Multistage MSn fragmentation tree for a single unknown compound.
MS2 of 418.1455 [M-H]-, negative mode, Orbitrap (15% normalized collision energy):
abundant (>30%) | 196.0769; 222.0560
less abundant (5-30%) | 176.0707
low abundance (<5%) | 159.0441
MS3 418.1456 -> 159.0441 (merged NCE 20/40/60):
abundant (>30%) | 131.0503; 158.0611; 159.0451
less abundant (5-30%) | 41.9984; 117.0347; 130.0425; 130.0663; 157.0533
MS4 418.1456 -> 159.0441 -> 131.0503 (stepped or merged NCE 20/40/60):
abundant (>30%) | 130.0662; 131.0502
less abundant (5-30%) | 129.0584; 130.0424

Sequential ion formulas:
C25H21FNO4- -(C15H14FNO2)-> C10H7O2- -(CO)-> C9H7O-
- Which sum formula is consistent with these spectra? C25H22FNO4
- Proposed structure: CC(Cc1ccccc1F)(NC(=O)OCC1c2ccccc2-c2ccccc21)C(=O)O
